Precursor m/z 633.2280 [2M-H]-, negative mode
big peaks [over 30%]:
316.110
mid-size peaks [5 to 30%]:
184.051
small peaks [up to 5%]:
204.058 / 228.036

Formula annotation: C16H16FN3O3
Annotated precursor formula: C32H31F2N6O6-
Annotate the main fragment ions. 316.110 C16H15FN3O3-; 204.058 C10H7FN3O-; 184.051 C10H6N3O-
How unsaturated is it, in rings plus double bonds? 10
Putative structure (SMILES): c1(C(=O)Nc2cc(C(=O)O)ccc2F)ccn(C2CCCC2)n1
Instrument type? Bruker timsTOF Pro 2
Collision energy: 20/40/60 eV combined
CCS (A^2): 236.7
